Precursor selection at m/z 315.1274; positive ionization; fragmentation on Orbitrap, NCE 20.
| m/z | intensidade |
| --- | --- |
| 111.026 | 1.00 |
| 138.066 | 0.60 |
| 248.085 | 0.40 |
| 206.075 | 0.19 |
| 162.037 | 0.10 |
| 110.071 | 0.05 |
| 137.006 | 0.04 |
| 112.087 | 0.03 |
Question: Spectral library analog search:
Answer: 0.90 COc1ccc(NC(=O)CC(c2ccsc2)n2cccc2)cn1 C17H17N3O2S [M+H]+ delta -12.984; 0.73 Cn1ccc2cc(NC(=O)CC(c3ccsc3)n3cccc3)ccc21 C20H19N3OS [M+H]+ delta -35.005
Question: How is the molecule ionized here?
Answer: [M+H]+
Question: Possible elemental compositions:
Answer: C16H18N4OS (0.0 ppm), C11H21F2N2O4P (-1.8 ppm), C9H15FN10S (+4.9 ppm); 23 CHNOPSFCl formulas within 5 ppm
Question: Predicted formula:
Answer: C16H18N4OS
Question: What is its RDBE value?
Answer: 10
Question: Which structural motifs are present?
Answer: amide; thiophene; pyrazole
Question: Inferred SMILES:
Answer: Cc1n[nH]c(C)c1NC(=O)CC(c1ccsc1)n1cccc1
Question: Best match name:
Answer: EiM08-39301
